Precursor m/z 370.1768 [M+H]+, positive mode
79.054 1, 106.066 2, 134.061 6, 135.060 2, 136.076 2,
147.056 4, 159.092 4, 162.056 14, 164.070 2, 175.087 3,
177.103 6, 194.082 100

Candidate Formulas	C20H23N3O4 (+1.8 ppm), C18H25F2N3OS (+2.4 ppm), C10H24FN9O3S (-3.1 ppm); 66 CHNOPSFCl formulas within 10 ppm
Formula	C20H23N3O4
Precursor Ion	C20H24N3O4+
Smiles	CCc1[nH]c(C(=O)Nc2ccccc2N2CCCC2=O)c(C)c1C(=O)OC
Instrument	Bruker timsTOF Pro 2
Collision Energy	40 eV
Ccs	191.2
